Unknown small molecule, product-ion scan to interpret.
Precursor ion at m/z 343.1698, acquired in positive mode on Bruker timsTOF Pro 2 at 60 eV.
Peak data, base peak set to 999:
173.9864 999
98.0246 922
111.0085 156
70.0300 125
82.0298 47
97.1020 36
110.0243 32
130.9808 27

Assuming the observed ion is [M+H]+, M is 343.1698 - 1.0073 = 342.1625 Da.
Q: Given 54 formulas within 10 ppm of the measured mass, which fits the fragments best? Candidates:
C13H27FN2O5S +0.2 ppm, 100%
C15H24FN4O2P +1.3 ppm, 100%
C16H26N2O4S +3.5 ppm, 100%
Product-ion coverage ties C16H26N2O4S with C13H27FN2O5S; formula assigned as C16H26N2O4S (+3.5 ppm, RDBE 5).
Annotated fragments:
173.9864 C5H4NO4S+, loss of C11H23N
110.0243 C5H4NO2+, loss of C11H23NO2S
97.1020 C7H13+, loss of C9H14N2O4S
82.0298 C4H4NO+, loss of C12H23NO3S
70.0300 C3H4NO+, loss of C13H23NO3S
Explained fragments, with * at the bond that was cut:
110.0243 *NC(=O)c1ccc(*)o1
97.1020 *C1CCCCC1C
Solution: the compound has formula C16H26N2O4S and SMILES CC1CCCCC1NC(=O)c1ccc(S(=O)(=O)NC(C)(C)C)o1.
